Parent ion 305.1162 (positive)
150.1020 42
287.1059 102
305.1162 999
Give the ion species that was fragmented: [M+H]+. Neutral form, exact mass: 304.1091. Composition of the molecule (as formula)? C15H17ClN4O. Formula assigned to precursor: C15H18ClN4O+. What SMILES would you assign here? Cc1cc(N(C)C)nc(CNC(=O)c2cccc(Cl)c2)n1. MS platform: Orbitrap ID-X. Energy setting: 20% (normalized).
